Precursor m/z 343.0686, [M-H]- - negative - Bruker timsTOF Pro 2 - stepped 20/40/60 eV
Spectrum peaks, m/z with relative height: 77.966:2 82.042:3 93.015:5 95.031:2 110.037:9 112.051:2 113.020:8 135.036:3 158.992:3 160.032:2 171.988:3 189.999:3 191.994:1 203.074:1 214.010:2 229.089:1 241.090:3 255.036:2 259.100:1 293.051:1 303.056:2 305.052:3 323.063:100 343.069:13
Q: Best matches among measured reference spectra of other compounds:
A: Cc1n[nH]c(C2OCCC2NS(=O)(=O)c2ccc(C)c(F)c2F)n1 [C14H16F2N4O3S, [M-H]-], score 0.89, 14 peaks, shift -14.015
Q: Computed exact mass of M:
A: 344.0755
Q: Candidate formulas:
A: C9H17ClF4N2O5 (-1.0 ppm), C13H14F2N4O3S (+1.2 ppm), C21H13FN2S (-7.2 ppm); 112 CHNOPSFCl formulas within 10 ppm
Q: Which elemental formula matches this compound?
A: C13H14F2N4O3S
Q: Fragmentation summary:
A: 323.063 C13H12FN4O3S-; 113.020 C6H3F2-; 93.015 C6H2F-
Q: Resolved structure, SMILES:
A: Cc1n[nH]c(C2OCCC2NS(=O)(=O)c2ccc(F)cc2F)n1
